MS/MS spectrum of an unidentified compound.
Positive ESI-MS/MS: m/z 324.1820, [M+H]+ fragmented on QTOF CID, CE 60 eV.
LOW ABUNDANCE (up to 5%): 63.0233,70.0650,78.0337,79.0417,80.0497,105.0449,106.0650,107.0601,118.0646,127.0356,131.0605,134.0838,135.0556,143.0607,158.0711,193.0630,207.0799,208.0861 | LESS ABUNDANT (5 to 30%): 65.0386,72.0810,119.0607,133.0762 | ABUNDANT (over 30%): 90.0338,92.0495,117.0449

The [M+H]+ assignment implies a neutral mass of 324.1820 - 1.0073 = 323.1747 Da.
21 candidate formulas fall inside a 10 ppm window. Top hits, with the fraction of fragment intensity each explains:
C18H21N5O +0.4 ppm, 99%
C18H29NS2 +1.8 ppm, 47%
C15H22FN5O2 -3.2 ppm, 96%
C16H26N3O2P -4.8 ppm, 96%
C17H26ClN3O -5.3 ppm, 96%
Parsimony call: C18H21N5O (+0.4 ppm, RDBE 11) beats C15H22FN5O2, which covers the fragments equally but needs more heteroatom kinds.
So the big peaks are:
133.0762 C8H9N2+, loss of C10H13N3O
119.0607 C7H7N2+, loss of C11H15N3O
117.0449 C7H5N2+, loss of C11H17N3O
92.0495 C6H6N+, loss of C12H16N4O
90.0338 C6H4N+, loss of C12H18N4O
Interpreted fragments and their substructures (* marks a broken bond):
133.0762 *CCN(*)Cc1ccccn1
119.0607 *c1ccc(C#N)c(C)n1
117.0449 *c1ccc(C#N)c(C)n1
92.0495 *Cc1ccccn1
Confirmed: Cc1nc(C(=O)N(CCN(C)C)Cc2ccccn2)ccc1C#N (C18H21N5O).
